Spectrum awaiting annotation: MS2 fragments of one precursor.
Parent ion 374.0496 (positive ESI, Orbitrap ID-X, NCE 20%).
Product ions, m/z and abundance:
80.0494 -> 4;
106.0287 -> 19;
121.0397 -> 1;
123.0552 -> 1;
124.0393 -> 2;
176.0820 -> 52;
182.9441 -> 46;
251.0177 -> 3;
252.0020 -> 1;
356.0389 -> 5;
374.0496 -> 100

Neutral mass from [M+H]+: 374.0496 - 1.0073 = 373.0423 Da.
The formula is C17H16BrN3O2 (-0.7 ppm, RDBE 11).
The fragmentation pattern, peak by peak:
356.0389 C17H15BrN3O+, loss of water (H2O)
251.0177 C11H12BrN2+, loss of C6H5NO2
182.9441 C7H4BrO+, loss of C10H13N3O
176.0820 C9H10N3O+, loss of C8H7BrO
106.0287 C6H4NO+, loss of C11H13BrN2O
80.0494 C5H6N+, loss of C12H11BrN2O2
Substructure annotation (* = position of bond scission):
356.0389 *C1(c2ccc(Br)cc2)CC(CC)=NN1C(=O)c1ccncc1
251.0177 *N1N=C(CC)CC1(*)c1ccc(Br)cc1
182.9441 *C(*)(O)c1ccc(Br)cc1
176.0820 *C(CC)=NN(*)C(=O)c1ccncc1
Record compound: 5-(4-bromophenyl)-3-ethyl-1-isonicotinoyl-4,5-dihydro-1H-pyrazol-5-ol [C17H16BrN3O2] n1ccc(C(=O)N2N=C(CC)CC2(O)c2ccc(Br)cc2)cc1
